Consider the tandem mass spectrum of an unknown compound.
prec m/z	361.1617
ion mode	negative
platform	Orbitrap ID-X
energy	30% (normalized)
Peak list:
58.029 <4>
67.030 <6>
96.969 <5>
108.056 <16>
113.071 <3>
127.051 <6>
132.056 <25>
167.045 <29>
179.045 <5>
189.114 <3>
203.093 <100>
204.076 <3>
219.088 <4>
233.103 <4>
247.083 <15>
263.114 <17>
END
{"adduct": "[M-H]-", "formula": "C16H22N6O4", "np_class": "Amino acids and Peptides > Small peptides", "smiles": "C1(C(=O)NC(Cc2cnc[nH]2)C(=O)N2CCCC2C(N)=O)CCC(=O)N1", "name": "protirelin", "main_family": "Hominidae"}
